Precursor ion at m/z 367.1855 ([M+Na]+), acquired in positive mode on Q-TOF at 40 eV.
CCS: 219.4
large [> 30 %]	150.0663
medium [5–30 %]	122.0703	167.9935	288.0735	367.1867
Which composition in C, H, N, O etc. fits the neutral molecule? C17H24N6O2. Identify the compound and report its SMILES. CC(C)c1nc(C2(NC(=O)c3cnc(N(C)C)cn3)CCCC2)no1.
